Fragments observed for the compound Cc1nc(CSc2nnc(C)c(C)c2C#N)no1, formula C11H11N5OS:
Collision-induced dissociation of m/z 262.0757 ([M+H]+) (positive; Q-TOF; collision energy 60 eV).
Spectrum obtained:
134.071 100 C7H8N3+
93.975 65
105.045 57 C6H5N2+
92.049 33 C6H6N+
151.033 31 C7H7N2S+
133.064 27
119.061 27
77.039 26
117.045 24 C7H5N2+
92.037 21
80.049 18
122.006 18 C6H4NS+
CCS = 155.2
